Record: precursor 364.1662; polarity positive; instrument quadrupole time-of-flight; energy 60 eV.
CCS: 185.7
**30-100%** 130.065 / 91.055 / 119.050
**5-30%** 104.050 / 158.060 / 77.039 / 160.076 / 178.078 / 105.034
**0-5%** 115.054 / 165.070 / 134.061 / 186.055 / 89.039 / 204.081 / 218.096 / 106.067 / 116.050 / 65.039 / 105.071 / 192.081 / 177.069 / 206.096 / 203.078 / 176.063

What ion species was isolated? [M+H]+. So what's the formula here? C21H21N3O3. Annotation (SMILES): C(C)NC(=O)c1cccc(CNC(=O)c2oc(-c3ccccc3)nc2C)c1.
